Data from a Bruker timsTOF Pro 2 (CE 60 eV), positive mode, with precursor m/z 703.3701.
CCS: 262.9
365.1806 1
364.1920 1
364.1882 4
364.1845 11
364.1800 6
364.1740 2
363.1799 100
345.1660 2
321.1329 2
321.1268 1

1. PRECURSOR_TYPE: [2M+Na]+
2. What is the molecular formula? C19H24N4O2
3. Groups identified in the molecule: amide, lactam, benzene ring, pyrazole
4. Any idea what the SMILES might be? CC(C)n1ncc(C(=O)NCC2CCCC(=O)N2)c1-c1ccccc1
